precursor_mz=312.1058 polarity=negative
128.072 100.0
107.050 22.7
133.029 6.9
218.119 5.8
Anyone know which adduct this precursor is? [M-H]-. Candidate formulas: C15H17F2NO4 (+1.6 ppm), C13H19F4NOS (+2.3 ppm), C12H25Cl2N3S (-4.9 ppm), C12H17FN5O2P (+8.6 ppm); 43 CHNOPSFCl formulas within 10 ppm. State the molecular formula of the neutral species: C15H17F2NO4. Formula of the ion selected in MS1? C15H16F2NO4-. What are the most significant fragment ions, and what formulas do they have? 218.119 C13H16NO2-; 133.029 C8H5O2-; 128.072 C6H10NO2-; 107.050 C7H7O-. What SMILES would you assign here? CC1(C(=O)O)CCN(C(=O)Cc2ccccc2OC(F)F)C1. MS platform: Bruker timsTOF Pro 2. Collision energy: 40 eV. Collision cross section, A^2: 167.9.
